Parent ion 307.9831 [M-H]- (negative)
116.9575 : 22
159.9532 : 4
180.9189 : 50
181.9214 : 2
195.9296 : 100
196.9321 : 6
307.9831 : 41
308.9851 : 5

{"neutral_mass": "308.9896", "candidate_formulas": "C10H12ClNO4S2 (+2.4 ppm), C6H11ClF2N3O3PS (-3.7 ppm), C8H3ClF3N5O3 (+8.8 ppm); 64 CHNOPSFCl formulas within 10 ppm", "formula": "C10H12ClNO4S2", "fragments": "195.9296 C4H3ClNO2S2-, 180.9189 C4H2ClO2S2-, 159.9532 C4H2NO2S2-, 116.9575 C4H2ClS-", "smiles": "O=C(O)C1(NS(=O)(=O)c2ccc(Cl)s2)CCCC1", "name": "1-(5-chlorothiophene-2-sulfonamido)cyclopentane-1-carboxylic acid", "instrument": "Bruker timsTOF Pro 2", "collision_energy": "20 eV", "ccs": "161.3"}
